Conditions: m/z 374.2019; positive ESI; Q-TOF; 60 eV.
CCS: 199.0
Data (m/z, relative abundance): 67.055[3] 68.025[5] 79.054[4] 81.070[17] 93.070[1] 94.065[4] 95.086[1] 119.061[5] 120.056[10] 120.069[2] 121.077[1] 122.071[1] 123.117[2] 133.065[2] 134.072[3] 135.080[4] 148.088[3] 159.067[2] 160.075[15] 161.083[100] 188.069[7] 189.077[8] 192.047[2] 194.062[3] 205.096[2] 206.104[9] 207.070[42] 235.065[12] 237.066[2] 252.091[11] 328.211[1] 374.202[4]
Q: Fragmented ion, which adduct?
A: [M+H]+
Q: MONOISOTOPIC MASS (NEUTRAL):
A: 373.1936
Q: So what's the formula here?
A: C19H27N5OS
Q: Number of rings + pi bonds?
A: 9
Q: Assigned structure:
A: C12CCC(C1)C(C(C)NC(=O)Cc1c(C)nc3nc(SC)nn3c1C)C2
